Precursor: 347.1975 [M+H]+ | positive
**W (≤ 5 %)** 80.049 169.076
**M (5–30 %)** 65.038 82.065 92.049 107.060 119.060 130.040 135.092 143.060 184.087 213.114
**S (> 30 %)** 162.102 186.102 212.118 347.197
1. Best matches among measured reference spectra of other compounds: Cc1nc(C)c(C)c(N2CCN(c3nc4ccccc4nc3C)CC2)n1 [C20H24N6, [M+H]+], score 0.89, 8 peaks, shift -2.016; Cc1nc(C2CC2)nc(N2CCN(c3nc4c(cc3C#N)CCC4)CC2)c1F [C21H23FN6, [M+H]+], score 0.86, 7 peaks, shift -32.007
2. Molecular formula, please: C20H22N6
3. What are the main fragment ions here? 212.118 C13H14N3+; 186.102 C11H12N3+; 162.102 C9H12N3+; 143.060 C9H7N2+; 130.040 C7H4N3+
4. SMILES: c1(N2CCN(c3nc4ccccc4nc3C)CC2)ncnc2c1CCC2
5. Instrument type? Orbitrap ID-X, MSn scans merged into one pseudo-MS2
6. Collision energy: merged NCE 20/40/45/60
